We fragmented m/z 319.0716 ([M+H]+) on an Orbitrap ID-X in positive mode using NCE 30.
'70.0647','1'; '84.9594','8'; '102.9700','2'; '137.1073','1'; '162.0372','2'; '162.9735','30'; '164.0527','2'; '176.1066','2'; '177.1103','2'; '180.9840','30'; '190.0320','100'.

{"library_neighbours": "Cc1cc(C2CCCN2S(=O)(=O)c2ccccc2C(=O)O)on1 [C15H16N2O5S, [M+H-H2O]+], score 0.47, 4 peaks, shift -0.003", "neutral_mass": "318.0650", "formula": "C13H13F3N2O2S", "groups": "amide; alcohol; thiophene; trifluoromethyl", "smiles": "Cc1ccc(-c2c[nH]cc2C(=O)NCC(O)C(F)(F)F)s1"}
